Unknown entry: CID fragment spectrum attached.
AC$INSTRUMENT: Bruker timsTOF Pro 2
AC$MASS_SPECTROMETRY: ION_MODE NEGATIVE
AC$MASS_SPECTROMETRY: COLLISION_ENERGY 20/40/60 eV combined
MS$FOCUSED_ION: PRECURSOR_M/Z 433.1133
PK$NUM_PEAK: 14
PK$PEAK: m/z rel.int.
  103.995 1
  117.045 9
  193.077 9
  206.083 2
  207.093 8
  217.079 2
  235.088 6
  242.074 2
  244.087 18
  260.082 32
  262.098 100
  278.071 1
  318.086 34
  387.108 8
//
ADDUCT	[M+HCOO]-
FORMULA	C19H15F3N4O2
SMILES	O=C1CN(C(=O)c2ccc(-n3cnc4ccccc43)cc2)CN1CC(F)(F)F
NAME	1-[4-(1H-1,3-benzodiazol-1-yl)benzoyl]-3-(2,2,2-trifluoroethyl)imidazolidin-4-one
